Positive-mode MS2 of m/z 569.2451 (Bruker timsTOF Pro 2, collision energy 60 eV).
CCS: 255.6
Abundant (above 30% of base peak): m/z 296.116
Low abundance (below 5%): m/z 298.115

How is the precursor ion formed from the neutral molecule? [2M+Na]+. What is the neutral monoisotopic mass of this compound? 273.1277. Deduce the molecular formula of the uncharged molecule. C15H16FN3O.
